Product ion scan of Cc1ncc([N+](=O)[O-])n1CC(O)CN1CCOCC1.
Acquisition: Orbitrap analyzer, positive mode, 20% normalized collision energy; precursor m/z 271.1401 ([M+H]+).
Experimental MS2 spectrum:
MZ	norm. int.
98.0596	4
100.0752	100
125.0705	2
126.0909	4
142.0858	4
144.1015	72
224.1395	3
271.1404	25
